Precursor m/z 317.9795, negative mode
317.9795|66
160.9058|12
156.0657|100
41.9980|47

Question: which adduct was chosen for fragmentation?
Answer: [M-H]-
Question: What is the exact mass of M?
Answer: 318.9878
Question: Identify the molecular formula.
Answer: C11H14BrNO3S
Question: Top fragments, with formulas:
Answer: 160.9058 C4H2BrS-; 156.0657 C7H10NO3-; 41.9980 CNO-
Question: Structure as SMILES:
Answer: C1CC(O)(CNC(=O)c2cc(Br)cs2)CCO1
Question: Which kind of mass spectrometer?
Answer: Orbitrap ID-X
Question: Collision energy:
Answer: NCE 20
